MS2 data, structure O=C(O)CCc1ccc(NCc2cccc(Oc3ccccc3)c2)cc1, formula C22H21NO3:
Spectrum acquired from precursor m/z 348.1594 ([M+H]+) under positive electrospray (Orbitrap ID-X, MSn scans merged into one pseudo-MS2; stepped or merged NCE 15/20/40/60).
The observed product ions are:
183.0808, 1.00 = C13H11O+
288.1391, 0.24 = C20H18NO+
165.0702, 0.17 = C13H9+
155.0857, 0.17 = C12H11+
153.0701, 0.16 = C12H9+
168.0573, 0.15 = C12H8O+
152.0622, 0.12 = C12H8+
91.0543, 0.10 = C7H7+
115.0544, 0.09 = C9H7+
128.0622, 0.09
139.0544, 0.09 = C11H7+
95.0493, 0.08 = C6H7O+
129.0701, 0.07
118.0652, 0.07 = C8H8N+
154.0779, 0.06 = C12H10+
178.0866, 0.06 = C10H12NO2+
348.1601, 0.06 = C22H22NO3+
182.0731, 0.06 = C13H10O+
194.0967, 0.06 = C14H12N+
89.0386, 0.06 = C7H5+
